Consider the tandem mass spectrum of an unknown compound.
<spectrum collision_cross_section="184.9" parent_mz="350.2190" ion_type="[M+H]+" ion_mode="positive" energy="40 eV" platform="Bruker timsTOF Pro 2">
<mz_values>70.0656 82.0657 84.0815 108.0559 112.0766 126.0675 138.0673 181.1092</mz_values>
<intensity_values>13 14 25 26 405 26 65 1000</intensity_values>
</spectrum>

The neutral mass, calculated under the [M+H]+ assumption, is 350.2190 - 1.0073 = 349.2117 Da.
18 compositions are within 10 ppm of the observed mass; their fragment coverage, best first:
C17H27N5O3 +1.0 ppm, 100%
C11H28N9O2P +3.9 ppm, 100%
C15H26F3N5O +8.0 ppm, 100%
C12H25F2N9O -9.4 ppm, 100%
Rather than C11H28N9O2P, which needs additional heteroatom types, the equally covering C17H27N5O3 is selected (+1.0 ppm, RDBE 7).
How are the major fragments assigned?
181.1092 C8H13N4O+, loss of C9H15NO2
138.0673 C6H8N3O+, loss of C11H20N2O2
112.0766 C6H10NO+, loss of C11H18N4O2
Parts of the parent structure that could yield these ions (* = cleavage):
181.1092 *CN1CCOC(Cn2cncn2)C1
112.0766 *CC1CN(C*)CCO1
Answer: C17H27N5O3, O=C(CN1CCOC(Cn2cncn2)C1)N1CCOC2CCCCC21
